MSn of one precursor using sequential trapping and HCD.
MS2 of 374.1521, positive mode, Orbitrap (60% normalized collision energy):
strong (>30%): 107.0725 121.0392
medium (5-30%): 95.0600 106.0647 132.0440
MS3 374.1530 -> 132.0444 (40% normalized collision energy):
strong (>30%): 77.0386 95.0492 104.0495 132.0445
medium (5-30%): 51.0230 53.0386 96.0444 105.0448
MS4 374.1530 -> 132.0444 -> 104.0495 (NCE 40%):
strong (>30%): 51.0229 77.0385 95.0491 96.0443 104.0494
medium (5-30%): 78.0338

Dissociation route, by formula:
C19H24N3O3S+ -(C11H18N2O2S)-> C8H6NO+ -(CO)-> C7H6N+
{"adduct": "[M+H]+", "formula": "C19H23N3O3S", "smiles": "O=C(Nc1cccnc1)Nc1cccc(CS(=O)(=O)C2CCCCC2)c1"}
